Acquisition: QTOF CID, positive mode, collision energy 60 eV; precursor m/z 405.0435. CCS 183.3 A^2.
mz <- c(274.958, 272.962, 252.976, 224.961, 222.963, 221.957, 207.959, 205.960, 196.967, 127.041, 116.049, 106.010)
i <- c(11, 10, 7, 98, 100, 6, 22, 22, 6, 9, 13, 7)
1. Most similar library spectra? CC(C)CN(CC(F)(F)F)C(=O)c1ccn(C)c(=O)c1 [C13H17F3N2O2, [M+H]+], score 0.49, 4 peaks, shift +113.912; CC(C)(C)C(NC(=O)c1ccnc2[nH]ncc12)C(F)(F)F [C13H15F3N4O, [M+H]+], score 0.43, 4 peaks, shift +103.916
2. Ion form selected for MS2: [M+H]+
3. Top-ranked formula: C16H16BrF3N2O2
4. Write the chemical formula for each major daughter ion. 222.963 C9H6BrNO+, 205.960 C9H5BrN+, 127.041 C9H5N+, 116.049 C8H6N+, 106.010 C3H2F2NO+
5. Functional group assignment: amide; benzene ring; pyridine; trifluoromethyl; aryl bromide
6. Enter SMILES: [nH]1c(=O)cc(C(=O)NC(C(C)(C)C)C(F)(F)F)c2cccc(Br)c12
7. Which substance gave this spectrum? 8-bromo-2-oxo-N-(1,1,1-trifluoro-3,3-dimethylbutan-2-yl)-1,2-dihydroquinoline-4-carboxamide
